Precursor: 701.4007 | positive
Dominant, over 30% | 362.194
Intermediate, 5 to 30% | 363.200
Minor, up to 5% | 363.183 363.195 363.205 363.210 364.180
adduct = [2M+Na]+
formula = C19H25N5O
fragments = 362.194 C19H25N5NaO+
instrument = Bruker timsTOF Pro 2
collision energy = 60 eV
ccs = 270.3
